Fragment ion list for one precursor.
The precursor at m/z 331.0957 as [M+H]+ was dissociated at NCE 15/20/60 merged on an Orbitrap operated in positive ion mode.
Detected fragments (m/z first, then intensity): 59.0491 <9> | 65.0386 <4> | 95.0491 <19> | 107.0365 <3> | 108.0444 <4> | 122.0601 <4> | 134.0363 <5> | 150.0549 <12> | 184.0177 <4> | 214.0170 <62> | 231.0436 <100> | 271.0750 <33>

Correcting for [M+H]+, the parent compound comes out at 331.0957 - 1.0073 = 330.0884 Da.
Taking C13H18N2O6S from the 41 candidates at 5 ppm (-0.4 ppm error, RDBE 6).
Main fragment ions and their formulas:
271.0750 C11H15N2O4S+, loss of acetic acid (C2H4O2)
231.0436 C8H11N2O4S+, loss of C5H8O2
214.0170 C8H8NO4S+, loss of C5H11NO2
150.0549 C8H8NO2+, loss of C5H11NO4S
59.0491 C3H7O+, loss of C10H12N2O5S
Pieces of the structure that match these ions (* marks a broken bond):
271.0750 *C(C)(C)NS(=O)(=O)c1ccc(OC)c(C(N)=O)c1
231.0436 *NS(=O)(=O)c1ccc(OC)c(C(N)=O)c1
214.0170 *S(=O)(=O)c1ccc(OC)c(C(N)=O)c1
150.0549 *c1ccc(OC)c(C(N)=O)c1
Compound: O(C)c1ccc(S(=O)(=O)NC(C)(C)CC(=O)O)cc1C(N)=O; Formula: C13H18N2O6S
